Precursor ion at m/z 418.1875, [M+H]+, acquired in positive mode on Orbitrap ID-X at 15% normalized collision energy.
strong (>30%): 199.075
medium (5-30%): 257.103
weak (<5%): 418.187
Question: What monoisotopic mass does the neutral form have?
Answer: 417.1801
Question: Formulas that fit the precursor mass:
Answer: C23H23N5O3 (+0.3 ppm), C17H28ClF4N3O2 (-0.9 ppm), C15H33ClN3O6P (+1.6 ppm); 57 CHNOPSFCl formulas within 5 ppm
Question: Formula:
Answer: C23H23N5O3
Question: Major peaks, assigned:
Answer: 199.075 C13H11O2+
Question: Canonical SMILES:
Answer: CCOc1ccc2ccccc2c1C(=O)Nc1cc(C)nn1-c1nc(=O)cc(CC)[nH]1
